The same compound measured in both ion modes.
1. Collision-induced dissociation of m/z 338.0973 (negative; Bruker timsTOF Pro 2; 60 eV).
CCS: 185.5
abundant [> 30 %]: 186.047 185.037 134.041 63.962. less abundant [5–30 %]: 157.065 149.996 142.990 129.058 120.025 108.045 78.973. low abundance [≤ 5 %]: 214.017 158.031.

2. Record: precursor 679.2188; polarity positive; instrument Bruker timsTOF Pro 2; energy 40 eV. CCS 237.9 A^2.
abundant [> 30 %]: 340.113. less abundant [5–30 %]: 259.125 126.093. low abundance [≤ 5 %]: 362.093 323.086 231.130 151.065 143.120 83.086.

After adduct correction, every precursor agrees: 339.1046 from 338.0973 as [M-H]-, 339.1058 from 679.2188 as [2M+H]+.
formula	C15H18FN3O3S
fragments	from the [2M+H]+ precursor, 340.113 C15H19FN3O3S+, 323.086 C15H16FN2O3S+, 126.093 C7H12NO+
smiles	c1c(F)ccc(CS(=O)(=O)NC2CCC(=O)NC2(C)C)c1C#N
